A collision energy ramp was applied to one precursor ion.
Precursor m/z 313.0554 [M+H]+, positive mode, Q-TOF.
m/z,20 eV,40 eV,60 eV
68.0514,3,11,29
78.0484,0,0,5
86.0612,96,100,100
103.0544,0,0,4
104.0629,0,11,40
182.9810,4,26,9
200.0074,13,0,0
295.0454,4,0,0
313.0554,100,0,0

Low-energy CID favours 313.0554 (C13H18BrN2O2+), whereas high-energy CID favours 86.0612 (C4H8NO+).
- Label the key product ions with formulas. 200.0074 C8H11BrN+; 182.9810 C8H8Br+; 104.0629 C8H8+; 86.0612 C4H8NO+; 68.0514 C4H6N+
- Which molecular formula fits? C13H17BrN2O2
- Which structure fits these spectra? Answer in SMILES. O=C(NCCc1ccc(Br)cc1)C1CC(O)CN1
- Compound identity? N-[2-(4-bromophenyl)ethyl]-4-hydroxypyrrolidine-2-carboxamide
